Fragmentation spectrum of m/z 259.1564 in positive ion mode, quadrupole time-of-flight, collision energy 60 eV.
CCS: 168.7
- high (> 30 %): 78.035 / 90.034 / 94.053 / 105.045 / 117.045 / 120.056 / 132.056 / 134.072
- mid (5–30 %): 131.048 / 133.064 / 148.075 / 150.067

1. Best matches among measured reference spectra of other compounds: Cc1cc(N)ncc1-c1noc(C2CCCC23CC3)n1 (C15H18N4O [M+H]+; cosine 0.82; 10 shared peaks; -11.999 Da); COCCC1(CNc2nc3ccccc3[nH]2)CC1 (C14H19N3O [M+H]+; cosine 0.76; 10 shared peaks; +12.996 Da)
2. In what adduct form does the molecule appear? [M+H]+
3. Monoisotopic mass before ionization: 258.1481
4. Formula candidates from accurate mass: C13H23ClN2O (-3.0 ppm), C14H18N4O (+4.1 ppm), C11H22N4OS (-8.9 ppm); 10 CHNOPSFCl formulas within 10 ppm
5. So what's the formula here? C14H18N4O
6. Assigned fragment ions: 134.072 C7H8N3+, 117.045 C7H5N2+, 105.045 C6H5N2+, 94.053 C5H6N2+, 90.034 C6H4N+
7. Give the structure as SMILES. Cc1cc(N)ncc1-c1noc(C2(C)CCCC2)n1
